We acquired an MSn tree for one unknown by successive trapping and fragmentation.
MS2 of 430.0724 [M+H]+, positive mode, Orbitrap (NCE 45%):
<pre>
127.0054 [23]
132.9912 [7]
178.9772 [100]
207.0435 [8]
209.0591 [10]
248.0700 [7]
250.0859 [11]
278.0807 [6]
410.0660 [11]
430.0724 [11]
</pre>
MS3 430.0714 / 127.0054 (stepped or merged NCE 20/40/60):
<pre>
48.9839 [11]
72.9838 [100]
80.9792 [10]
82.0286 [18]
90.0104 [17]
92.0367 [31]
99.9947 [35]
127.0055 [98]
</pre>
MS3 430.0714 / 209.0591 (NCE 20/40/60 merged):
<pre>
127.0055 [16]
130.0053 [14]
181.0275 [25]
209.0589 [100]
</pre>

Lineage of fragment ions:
C17H16ClF3N5OS+, minus C8H6F3NOS gives C9H10ClN4+
FORMULA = C17H15ClF3N5OS
NAME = 1-{6-CHLORO-[1,2,4]TRIAZOLO[4,3-A]PYRIDIN-3-YL}-4-[5-(TRIFLUOROMETHYL)THIOPHENE-2-CARBONYL]-1,4-DIAZEPANE
SMILES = O=C(c1ccc(C(F)(F)F)s1)N1CCCN(c2nnc3ccc(Cl)cn23)CC1
